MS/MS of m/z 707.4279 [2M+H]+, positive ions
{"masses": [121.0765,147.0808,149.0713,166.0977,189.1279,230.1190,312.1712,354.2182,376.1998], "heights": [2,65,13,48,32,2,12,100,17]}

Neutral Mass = 353.2103
Formula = C21H27N3O2
Precursor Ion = C42H55N6O4+
Fragments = 354.2182 C21H28N3O2+, 166.0977 C8H12N3O+, 147.0808 C10H11O+
Smiles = n1cc(C2CC2C(=O)NC2CCCc3ccc(OC(C)C)cc32)cn1C
Instrument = Bruker timsTOF Pro 2
Collision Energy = stepped 20/40/60 eV
Ccs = 273.9
